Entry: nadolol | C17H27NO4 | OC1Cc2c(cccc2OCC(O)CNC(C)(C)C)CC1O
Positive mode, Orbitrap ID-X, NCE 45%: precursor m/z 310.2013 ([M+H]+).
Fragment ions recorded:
(56.0495, 0.85),
(57.0699, 0.41),
(74.0601, 1.00),
(145.0651, 0.37),
(159.0807, 0.25),
(171.0809, 0.44),
(183.0810, 0.39),
(201.0915, 0.90)
